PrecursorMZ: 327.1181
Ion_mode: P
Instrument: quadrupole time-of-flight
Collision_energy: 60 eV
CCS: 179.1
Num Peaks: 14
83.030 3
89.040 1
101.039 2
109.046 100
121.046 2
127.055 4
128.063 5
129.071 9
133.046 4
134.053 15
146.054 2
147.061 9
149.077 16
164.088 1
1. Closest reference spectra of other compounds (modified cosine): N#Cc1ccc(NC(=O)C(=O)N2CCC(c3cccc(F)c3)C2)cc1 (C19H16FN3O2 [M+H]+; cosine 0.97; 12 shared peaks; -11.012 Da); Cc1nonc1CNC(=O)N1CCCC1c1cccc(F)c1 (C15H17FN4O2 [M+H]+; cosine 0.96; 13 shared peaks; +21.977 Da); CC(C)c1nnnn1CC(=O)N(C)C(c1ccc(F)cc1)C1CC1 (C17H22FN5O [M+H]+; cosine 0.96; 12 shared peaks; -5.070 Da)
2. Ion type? [M+H]+
3. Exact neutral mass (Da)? 326.1100
4. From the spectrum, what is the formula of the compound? C15H19FN2O3S
5. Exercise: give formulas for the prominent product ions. 149.077 C10H10F+, 147.061 C10H8F+, 134.053 C9H7F+, 133.046 C9H6F+, 128.063 C10H8+, 109.046 C7H6F+
6. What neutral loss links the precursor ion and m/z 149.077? C5H10N2O3S
7. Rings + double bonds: 7
8. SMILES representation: O=C(NC1CCS(=O)(=O)C1)N1CCC(c2cccc(F)c2)C1
